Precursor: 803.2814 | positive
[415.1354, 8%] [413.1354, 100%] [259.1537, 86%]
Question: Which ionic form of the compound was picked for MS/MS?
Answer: [2M+Na]+
Question: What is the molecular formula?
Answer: C19H23ClN4O3
Question: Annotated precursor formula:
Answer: C38H46Cl2N8NaO6+
Question: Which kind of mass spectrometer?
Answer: Bruker timsTOF Pro 2
Question: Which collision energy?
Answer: 60 eV
Question: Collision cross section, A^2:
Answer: 265.7
